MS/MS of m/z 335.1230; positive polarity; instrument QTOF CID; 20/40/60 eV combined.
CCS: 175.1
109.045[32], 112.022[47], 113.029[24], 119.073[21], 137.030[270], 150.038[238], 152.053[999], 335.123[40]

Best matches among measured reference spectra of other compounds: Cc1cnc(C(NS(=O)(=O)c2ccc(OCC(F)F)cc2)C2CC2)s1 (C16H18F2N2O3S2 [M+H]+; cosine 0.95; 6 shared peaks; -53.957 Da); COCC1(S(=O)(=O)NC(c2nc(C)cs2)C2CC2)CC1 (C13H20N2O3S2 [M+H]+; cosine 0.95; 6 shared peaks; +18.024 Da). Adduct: [M+H]+. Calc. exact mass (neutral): 334.1151. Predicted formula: C17H19FN2O2S. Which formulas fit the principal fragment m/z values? 152.053 C8H10NS+, 150.038 C8H8NS+, 137.030 C7H7NS+, 112.022 C5H6NS+, 109.045 C7H6F+. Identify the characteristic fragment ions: 109.045 = fluorobenzyl. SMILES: COc1ccc(F)cc1CC(=O)NC(c1nc(C)cs1)C1CC1.
